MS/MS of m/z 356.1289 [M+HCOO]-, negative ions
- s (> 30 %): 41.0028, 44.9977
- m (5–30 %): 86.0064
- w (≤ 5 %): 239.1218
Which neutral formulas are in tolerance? C14H21N3O3S (+1.1 ppm), C17H17F4N (+3.2 ppm), C8H22N7O2PS (+4.4 ppm); 19 CHNOPSFCl formulas within 5 ppm. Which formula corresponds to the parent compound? C14H21N3O3S. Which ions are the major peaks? 41.0028 C2HO-. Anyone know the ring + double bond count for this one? 6. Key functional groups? amide, tertiary amine, thioether, morpholine. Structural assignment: O=C(NCC1(N2CCOCC2)CCSCC1)c1ccno1. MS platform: Orbitrap ID-X. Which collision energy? NCE 60.
